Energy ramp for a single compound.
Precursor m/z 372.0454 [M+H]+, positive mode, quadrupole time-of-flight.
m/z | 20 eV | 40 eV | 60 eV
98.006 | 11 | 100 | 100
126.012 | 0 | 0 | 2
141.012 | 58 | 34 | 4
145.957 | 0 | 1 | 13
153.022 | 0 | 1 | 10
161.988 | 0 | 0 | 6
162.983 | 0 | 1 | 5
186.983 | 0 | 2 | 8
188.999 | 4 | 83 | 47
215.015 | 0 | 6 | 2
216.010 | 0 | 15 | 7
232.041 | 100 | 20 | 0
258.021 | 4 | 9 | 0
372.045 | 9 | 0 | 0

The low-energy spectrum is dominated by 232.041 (C9H12Cl2N3+), the high-energy spectrum by 98.006 (C4H4NS+).
Which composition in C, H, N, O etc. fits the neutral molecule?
C14H15Cl2N5OS
Identify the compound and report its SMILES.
O=C(NCc1nccs1)N1CCN(c2ncc(Cl)cc2Cl)CC1
